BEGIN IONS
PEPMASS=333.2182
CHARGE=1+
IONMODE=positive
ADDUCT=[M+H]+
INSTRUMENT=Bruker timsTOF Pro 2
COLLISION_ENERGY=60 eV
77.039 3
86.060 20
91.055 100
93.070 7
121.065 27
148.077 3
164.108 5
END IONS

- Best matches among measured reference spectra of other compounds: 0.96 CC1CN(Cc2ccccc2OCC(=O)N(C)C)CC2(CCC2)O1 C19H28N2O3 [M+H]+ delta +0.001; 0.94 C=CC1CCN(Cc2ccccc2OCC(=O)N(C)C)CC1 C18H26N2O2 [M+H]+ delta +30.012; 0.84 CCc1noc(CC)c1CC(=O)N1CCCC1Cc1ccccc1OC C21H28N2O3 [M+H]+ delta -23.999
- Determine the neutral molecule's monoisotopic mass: 332.2100
- What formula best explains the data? C19H28N2O3
- Fragmentation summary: 121.065 C8H9O+; 91.055 C7H7+; 86.060 C4H8NO+
- Fingerprint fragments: 91.055 = benzyl/tropylium, 77.039 = phenyl
- Top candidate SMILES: CN(C)C(=O)COc1ccccc1CN1CCOC2(CCCC2)C1
